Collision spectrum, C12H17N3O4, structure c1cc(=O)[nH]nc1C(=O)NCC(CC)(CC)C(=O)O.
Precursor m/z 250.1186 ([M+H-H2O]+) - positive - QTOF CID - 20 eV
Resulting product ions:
BIG PEAKS (>30%): [123.019 [C5H3N2O2+]; 140.046 [C5H6N3O2+]; 152.045 [C6H6N3O2+]]
MID-SIZE PEAKS (5-30%): [83.086 [C6H11+]; 166.060 [C7H8N3O2+]; 222.125 [C11H16N3O2+]]
SMALL PEAKS (<5%): [133.013]
